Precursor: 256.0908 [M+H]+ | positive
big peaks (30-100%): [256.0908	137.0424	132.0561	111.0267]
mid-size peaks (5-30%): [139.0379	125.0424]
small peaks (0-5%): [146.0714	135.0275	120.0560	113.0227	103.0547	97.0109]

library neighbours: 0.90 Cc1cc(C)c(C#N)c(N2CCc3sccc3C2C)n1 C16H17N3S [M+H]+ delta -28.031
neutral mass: 255.0830
formula: C14H13N3S
precursor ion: C14H14N3S+
fragments: 137.0424 C8H9S+; 132.0561 C7H6N3+; 125.0424 C7H9S+; 120.0560 C6H6N3+; 111.0267 C6H7S+
groups: nitrile, pyridine, thiophene
smiles: CC1c2ccsc2CCN1c1ccc(C#N)cn1
instrument: Bruker timsTOF Pro 2
collision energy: 20 eV
ccs: 161.8
